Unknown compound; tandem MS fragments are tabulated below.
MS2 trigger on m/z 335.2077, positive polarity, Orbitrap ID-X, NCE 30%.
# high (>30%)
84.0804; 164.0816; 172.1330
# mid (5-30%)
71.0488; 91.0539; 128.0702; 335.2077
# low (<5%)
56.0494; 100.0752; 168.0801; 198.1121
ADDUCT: [M+H]+
FORMULA: C17H26N4O3
SMILES: O=C(Nc1cc2n(n1)CCCC2)N1CCC(OC2CCOC2)CC1
